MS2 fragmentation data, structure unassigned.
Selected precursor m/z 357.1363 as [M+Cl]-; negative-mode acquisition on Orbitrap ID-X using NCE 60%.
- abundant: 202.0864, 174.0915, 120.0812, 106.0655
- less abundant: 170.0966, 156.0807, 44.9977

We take [M+Cl]-, so the intact neutral weighs 357.1363 - 34.9694 = 322.1669 Da.
5 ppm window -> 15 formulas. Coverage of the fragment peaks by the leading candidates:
C13H19FN8O +1.0 ppm, 91%
C10H20F2N8O2 -2.6 ppm, 100%
C20H22N2O2 -3.8 ppm, 100%
Rather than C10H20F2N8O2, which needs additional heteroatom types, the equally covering C20H22N2O2 is selected (-3.8 ppm, RDBE 11).
Product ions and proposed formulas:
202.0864 C12H12NO2-, loss of C8H10ClN
174.0915 C11H12NO-, loss of C9H10ClNO
170.0966 C12H12N-, loss of C8H10ClNO2
156.0807 C11H10N-, loss of C9H12ClNO2
120.0812 C8H10N-, loss of C12H12ClNO2
106.0655 C7H8N-, loss of C13H14ClNO2
Compound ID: 1-benzyl-N-(2,6-dimethylphenyl)-5-oxopyrrolidine-3-carboxamide; molecular formula C20H22N2O2; SMILES Cc1cccc(C)c1NC(=O)C1CC(=O)N(Cc2ccccc2)C1
